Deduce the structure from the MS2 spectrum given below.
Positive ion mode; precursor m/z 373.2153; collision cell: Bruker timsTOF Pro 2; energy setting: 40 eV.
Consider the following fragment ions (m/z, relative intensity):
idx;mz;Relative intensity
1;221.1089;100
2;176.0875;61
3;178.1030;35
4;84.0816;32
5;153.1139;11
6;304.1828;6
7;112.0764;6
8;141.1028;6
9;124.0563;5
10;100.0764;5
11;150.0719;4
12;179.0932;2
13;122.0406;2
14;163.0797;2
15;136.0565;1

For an [M+H]+ ion, the uncharged species has mass 373.2153 - 1.0073 = 372.2080 Da.
Mass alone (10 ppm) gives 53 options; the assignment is C19H25FN6O, error +1.7 ppm, RDBE 10.
Formulas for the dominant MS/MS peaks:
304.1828 C17H23FN3O+, loss of C2H3N3
221.1089 C12H14FN2O+, loss of C7H12N4
178.1030 C11H13FN+, loss of C8H13N5O
176.0875 C11H11FN+, loss of C8H15N5O
153.1139 C7H13N4+, loss of C12H13FN2O
141.1028 C7H13N2O+, loss of C12H13FN4
124.0563 C7H7FN+, loss of C12H19N5O
112.0764 C6H10NO+, loss of C13H16FN5
84.0816 C5H10N+, loss of C14H16FN5O
Our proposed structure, O=C(NCC1CCN(c2ccc(F)cc2)C1)N1CCCC1Cn1cncn1, matches the formula C19H25FN6O.
